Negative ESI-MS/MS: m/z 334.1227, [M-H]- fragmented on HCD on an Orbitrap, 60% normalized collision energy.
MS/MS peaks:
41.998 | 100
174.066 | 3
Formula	C16H21N3O3S
Precursor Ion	C16H20N3O3S-
Diagnostic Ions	41.998 = cyanate
Groups	amide; sulfonamide; benzene ring; imidazole
Smiles	Cn1cnc2cc(C(=O)NS(=O)(=O)CC3CCCCC3)ccc21
